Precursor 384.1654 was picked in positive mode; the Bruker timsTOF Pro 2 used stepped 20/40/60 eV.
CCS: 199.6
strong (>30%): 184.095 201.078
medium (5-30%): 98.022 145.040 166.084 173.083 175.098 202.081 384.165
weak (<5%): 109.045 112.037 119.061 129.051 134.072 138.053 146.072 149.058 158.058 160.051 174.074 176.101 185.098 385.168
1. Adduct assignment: [M+H]+
2. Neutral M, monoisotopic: 383.1569
3. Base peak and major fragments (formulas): 184.095 C7H13F3NO+, 175.098 C9H11N4+, 166.084 C7H11F3N+, 98.022 C2H3F3N+
4. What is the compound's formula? C17H20F3N5O2
5. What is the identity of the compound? 1-[4-(1-methyl-1H-1,2,4-triazol-3-yl)phenyl]-3-[1,1,1-trifluoro-3-(oxolan-2-yl)propan-2-yl]urea
6. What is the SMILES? Cn1cnc(-c2ccc(NC(=O)NC(CC3CCCO3)C(F)(F)F)cc2)n1
